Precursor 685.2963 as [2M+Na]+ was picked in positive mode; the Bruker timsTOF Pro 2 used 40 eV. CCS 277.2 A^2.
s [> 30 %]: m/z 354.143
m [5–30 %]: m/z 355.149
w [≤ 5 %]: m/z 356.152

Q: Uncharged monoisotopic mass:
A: 331.1532
Q: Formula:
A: C17H21N3O4
Q: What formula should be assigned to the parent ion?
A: C34H42N6NaO8+
Q: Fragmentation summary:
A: 354.143 C17H21N3NaO4+
